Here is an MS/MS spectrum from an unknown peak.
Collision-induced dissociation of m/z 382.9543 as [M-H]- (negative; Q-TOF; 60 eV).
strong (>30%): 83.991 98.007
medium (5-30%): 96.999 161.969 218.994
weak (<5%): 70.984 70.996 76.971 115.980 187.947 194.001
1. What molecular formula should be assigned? C12H8ClF3N2O3S2
2. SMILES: O=C(CS(=O)(=O)c1nccs1)Nc1c(Cl)cccc1C(F)(F)F
